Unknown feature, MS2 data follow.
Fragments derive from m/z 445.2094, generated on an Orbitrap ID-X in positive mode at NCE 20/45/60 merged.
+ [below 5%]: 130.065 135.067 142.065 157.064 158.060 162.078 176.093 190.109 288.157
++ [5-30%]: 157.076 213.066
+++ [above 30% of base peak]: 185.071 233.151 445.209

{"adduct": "[M+H]+", "neutral_mass": "444.2022", "precursor_ion": "C23H25N8O2+", "fragments": "233.151 C11H17N6+; 213.066 C12H9N2O2+; 185.071 C11H9N2O+; 157.076 C10H9N2+", "formula": "C23H24N8O2", "rdbe": "16", "groups": "amide; aniline nitrogen; benzene ring", "smiles": "Cc1nnc2ccc(N3CCCN(C(=O)Cn4nc(-c5ccccc5)ccc4=O)CC3)nn12"}
